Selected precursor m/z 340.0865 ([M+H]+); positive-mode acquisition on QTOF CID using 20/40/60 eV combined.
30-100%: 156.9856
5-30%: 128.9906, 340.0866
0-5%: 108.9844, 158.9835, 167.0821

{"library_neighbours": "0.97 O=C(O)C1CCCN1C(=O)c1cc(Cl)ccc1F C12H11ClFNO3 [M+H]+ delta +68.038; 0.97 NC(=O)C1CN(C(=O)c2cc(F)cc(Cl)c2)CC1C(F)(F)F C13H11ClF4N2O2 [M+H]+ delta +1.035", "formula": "C15H15ClFN3O3", "fragments": "156.9856 C7H3ClFO+; 128.9906 C6H3ClF+; 108.9844 C6H2Cl+", "groups": "amide, benzene ring, aryl fluoride, aryl chloride", "smiles": "O=C(NCc1nnc(C2CCCOC2)o1)c1ccc(F)cc1Cl", "name": "2-chloro-4-fluoro-N-{[5-(oxan-3-yl)-1,3,4-oxadiazol-2-yl]methyl}benzamide"}
